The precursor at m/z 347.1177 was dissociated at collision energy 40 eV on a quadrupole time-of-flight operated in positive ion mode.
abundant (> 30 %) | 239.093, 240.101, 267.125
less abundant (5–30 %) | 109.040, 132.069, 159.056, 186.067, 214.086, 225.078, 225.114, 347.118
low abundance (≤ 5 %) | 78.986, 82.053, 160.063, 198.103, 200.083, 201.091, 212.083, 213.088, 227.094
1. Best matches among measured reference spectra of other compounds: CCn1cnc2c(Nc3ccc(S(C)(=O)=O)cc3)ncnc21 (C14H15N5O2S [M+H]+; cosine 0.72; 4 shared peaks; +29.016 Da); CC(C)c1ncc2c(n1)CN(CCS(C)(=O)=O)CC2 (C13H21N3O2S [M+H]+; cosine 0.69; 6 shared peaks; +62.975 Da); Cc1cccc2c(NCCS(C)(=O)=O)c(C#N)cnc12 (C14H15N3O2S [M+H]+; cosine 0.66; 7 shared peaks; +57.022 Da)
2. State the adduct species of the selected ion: [M+H]+
3. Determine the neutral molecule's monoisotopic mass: 346.1100
4. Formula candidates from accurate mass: C8H20ClFN8O2S (+0.5 ppm), C16H18N4O3S (+1.3 ppm), C13H17ClF2N6O (-4.7 ppm), C14H17F3N4OS (+8.4 ppm); 90 CHNOPSFCl formulas within 10 ppm
5. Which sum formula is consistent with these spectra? C16H18N4O3S
6. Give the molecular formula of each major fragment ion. 267.125 C15H15N4O+; 239.093 C13H11N4O+; 225.114 C13H13N4+
7. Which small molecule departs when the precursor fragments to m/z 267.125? CH4O2S
8. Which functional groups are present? sulfone; benzene ring; pyrimidine
9. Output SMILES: CS(=O)(=O)CCn1c(=O)n2nc(C3CC3)nc2c2cc(C)ccc21
10. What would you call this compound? 2-cyclopropyl-6-(2-methanesulfonylethyl)-9-methyl-5H,6H-[1,2,4]triazolo[1,5-c]quinazolin-5-one
